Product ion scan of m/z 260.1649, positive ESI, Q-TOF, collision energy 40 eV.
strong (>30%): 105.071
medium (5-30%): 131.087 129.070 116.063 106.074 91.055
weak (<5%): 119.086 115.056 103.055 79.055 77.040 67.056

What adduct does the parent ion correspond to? [M+H]+. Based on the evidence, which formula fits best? C16H21NO2. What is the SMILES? Cc1ccc(CC(CO)NC(=O)C2CC=CC2)cc1.
